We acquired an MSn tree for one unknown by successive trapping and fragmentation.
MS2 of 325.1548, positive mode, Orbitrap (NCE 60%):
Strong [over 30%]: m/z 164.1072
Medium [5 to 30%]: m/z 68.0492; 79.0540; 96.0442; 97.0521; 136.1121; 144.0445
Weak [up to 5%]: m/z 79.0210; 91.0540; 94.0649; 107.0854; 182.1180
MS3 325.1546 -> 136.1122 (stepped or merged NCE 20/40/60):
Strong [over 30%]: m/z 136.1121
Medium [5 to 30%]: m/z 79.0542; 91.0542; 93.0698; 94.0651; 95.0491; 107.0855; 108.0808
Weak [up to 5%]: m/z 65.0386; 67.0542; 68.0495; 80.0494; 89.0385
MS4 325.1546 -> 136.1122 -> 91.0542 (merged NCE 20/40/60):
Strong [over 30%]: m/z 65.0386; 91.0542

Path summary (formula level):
C19H21N2O3+ -(C10H7NO3)-> C9H14N+ -(C2H7N)-> C7H7+
Adduct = [M+H]+
Formula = C19H20N2O3
Smiles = O=C(OC1CC2CC3CC(C1)N2CC3=O)c1c[nH]c2ccccc12
Name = dolasetron
